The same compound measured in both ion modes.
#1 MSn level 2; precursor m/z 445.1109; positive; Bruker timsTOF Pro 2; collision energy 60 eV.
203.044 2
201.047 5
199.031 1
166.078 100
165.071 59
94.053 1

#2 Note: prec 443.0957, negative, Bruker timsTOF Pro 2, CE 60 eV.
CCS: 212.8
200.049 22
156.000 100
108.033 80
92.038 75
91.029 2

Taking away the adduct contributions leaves 444.1036 from 445.1109 as [M+H]+; 444.1030 from 443.0957 as [M-H]-.
Question: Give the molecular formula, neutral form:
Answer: C21H21ClN4O3S
Question: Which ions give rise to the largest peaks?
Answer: from the [M-H]- precursor, 200.049 C7H10N3O2S-; 92.038 C5H4N2-
Question: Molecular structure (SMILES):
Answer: CN(C)S(=O)(=O)c1ccc(NC(=O)NC(c2ccccc2)c2cccc(Cl)c2)nc1
